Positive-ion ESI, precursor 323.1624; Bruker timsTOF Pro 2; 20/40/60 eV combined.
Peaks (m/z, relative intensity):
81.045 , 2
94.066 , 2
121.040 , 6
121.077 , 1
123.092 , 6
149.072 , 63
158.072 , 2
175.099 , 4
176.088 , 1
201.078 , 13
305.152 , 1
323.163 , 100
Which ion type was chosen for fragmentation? [M+H]+. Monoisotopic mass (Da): 322.1542. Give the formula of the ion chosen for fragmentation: C17H19N6O+. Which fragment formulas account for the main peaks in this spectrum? 201.078 C10H9N4O+, 175.099 C9H11N4+, 149.072 C8H9N2O+, 123.092 C7H11N2+, 121.040 C6H5N2O+. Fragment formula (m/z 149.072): C8H9N2O+. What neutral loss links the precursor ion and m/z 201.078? C7H10N2. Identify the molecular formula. C17H18N6O. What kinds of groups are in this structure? amide; benzene ring; pyrazole. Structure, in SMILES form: Cn1cnnc1-c1cccc(NC(=O)c2cnn3c2CCCC3)c1.
